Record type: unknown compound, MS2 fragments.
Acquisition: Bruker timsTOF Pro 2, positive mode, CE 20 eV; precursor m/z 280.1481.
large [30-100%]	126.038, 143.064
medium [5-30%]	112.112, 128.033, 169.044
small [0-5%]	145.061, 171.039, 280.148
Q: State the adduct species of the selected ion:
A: [M+H]+
Q: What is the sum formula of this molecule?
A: C14H21N3OS
Q: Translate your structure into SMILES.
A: Cc1csc(C(C)NC(=O)NCC2CC=CCC2)n1
